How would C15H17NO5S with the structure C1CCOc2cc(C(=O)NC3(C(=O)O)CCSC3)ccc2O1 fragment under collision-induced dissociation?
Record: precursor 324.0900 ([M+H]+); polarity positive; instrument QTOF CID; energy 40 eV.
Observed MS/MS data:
Intense (over 30%): m/z 177.0550 [C10H9O3+]
Moderate (5 to 30%): m/z 149.0236 [C8H5O3+], 137.0234 [C7H5O3+]
Faint (up to 5%): m/z 149.0611 [C9H9O2+], 121.0654 [C8H9O+], 107.0125 [C6H3O2+], 121.0289 [C7H5O2+]
Ion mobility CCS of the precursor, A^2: 172.6
